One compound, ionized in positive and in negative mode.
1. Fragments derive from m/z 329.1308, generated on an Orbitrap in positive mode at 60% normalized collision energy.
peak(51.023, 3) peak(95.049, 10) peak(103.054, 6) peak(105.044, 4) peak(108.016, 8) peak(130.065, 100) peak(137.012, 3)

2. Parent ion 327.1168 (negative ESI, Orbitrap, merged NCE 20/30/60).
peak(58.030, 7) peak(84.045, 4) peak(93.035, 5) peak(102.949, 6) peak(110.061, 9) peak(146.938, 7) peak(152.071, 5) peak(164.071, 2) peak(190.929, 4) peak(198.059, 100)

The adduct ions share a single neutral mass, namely 328.1235 from 329.1308 as [M+H]+, 328.1241 from 327.1168 as [M-H]-.
FORMULA: C18H20N2O2S
FRAGMENTS: from the [M-H]- precursor, 198.059 C9H12NO2S-, 152.071 C8H10NO2-, 110.061 C6H8NO-, 93.035 C6H5O-, 58.030 C2H4NO-
SMILES: Cc1ccc(CNC(=O)CCSCc2c[nH]c3ccccc23)o1
